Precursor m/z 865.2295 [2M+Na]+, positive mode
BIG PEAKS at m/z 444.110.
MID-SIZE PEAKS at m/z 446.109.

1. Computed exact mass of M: 421.1195
2. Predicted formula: C20H23NO7S
3. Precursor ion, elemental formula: C40H46N2NaO14S2+
4. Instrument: Bruker timsTOF Pro 2
5. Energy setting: 40 eV
6. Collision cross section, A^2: 279.1
